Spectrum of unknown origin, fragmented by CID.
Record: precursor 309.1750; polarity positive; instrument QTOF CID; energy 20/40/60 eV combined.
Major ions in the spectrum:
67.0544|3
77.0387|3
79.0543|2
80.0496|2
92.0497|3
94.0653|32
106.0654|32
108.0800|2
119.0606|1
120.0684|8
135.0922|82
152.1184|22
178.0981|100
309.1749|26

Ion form [M+H]+; neutral M computed as 309.1750 - 1.0073 = 308.1677.
Accurate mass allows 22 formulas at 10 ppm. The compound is C15H24N4OS (+2.1 ppm, 6 rings plus double bonds).
The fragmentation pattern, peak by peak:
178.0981 C9H12N3O+, loss of C6H13NS
152.1184 C8H14N3+, loss of C7H11NOS
135.0922 C8H11N2+, loss of C7H14N2OS
120.0684 C7H8N2+, loss of C8H17N2OS
106.0654 C7H8N+, loss of C8H17N3OS
94.0653 C6H8N+, loss of C9H17N3OS
92.0497 C6H6N+, loss of C9H19N3OS
Formula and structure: C15H24N4OS; CSC1CCC(NC(=O)NCc2cccc(N(C)C)n2)C1
FYI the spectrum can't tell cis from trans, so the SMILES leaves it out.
